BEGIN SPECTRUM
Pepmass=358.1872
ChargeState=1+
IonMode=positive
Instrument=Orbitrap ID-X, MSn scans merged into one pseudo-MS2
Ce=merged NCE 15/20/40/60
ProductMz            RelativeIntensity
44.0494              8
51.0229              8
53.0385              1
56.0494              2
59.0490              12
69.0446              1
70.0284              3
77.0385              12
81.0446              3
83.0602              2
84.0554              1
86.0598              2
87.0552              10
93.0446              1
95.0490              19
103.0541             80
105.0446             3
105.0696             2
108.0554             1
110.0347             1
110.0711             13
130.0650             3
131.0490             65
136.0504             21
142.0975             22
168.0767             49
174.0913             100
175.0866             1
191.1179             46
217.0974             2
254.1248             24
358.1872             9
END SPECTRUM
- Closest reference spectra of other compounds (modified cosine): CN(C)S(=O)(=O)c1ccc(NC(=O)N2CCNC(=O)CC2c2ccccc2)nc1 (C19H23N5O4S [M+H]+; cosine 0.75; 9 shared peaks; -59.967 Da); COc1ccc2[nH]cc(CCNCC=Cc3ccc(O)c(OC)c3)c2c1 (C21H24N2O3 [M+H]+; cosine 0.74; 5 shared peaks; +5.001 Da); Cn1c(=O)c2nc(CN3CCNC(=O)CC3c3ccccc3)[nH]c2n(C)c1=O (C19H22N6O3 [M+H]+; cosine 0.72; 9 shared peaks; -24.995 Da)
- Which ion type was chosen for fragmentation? [M+H]+
- Which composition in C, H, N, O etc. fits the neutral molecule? C18H23N5O3
- Connectivity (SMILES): COCCn1ccc(NC(=O)N2CCNC(=O)CC2c2ccccc2)n1
